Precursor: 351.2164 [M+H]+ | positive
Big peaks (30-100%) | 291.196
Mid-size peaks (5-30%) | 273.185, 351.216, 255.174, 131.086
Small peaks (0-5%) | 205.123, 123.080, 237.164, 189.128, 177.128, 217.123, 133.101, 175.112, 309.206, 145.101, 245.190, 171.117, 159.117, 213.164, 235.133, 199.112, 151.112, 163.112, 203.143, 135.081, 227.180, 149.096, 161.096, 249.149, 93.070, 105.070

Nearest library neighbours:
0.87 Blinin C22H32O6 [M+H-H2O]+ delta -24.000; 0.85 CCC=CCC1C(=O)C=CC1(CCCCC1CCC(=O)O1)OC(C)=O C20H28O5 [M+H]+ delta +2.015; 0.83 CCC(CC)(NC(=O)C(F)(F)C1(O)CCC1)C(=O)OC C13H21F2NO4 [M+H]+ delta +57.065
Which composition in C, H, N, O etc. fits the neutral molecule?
C20H30O5
Precursor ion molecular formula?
C20H31O5+
What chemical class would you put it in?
Fatty Acyls / Fatty acids and conjugates
Assigned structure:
CCC=CCC1=C(CCCCC(CCC(=O)O)OC(C)=O)CCC1=O
Give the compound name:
4-acetyloxy-8-(3-oxo-2-pent-2-enylcyclopenten-1-yl)octanoic acid
Which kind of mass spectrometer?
Orbitrap ID-X
Energy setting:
NCE 20%
